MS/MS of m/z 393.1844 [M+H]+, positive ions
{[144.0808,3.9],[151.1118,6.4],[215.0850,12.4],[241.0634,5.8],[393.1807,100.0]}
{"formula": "C20H28N2O4S", "name": "N-{5-[(dimethylamino)sulfonyl]-2-methylphenyl}-4,7,7-trimethyl-3-oxobicyclo[2.2.1]heptane-1-carboxamide", "smiles": "Cc1ccc(S(=O)(=O)N(C)C)cc1NC(=O)C12CCC(C)(C(=O)C1)C2(C)C", "instrument": "Orbitrap ID-X", "collision_energy": "20% (normalized)"}
